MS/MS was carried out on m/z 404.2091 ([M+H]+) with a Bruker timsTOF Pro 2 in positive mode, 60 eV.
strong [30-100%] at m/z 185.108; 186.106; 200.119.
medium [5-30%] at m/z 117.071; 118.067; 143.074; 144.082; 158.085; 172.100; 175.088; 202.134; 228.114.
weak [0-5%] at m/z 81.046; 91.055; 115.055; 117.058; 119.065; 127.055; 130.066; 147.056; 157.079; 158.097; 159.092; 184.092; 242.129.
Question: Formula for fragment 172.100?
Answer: C11H12N2+
Question: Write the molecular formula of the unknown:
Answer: C23H25N5O2
Question: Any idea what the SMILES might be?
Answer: CCn1c(=O)n(CC(=O)NC(C)c2ccc(-n3ccnc3C)cc2)c2ccccc21
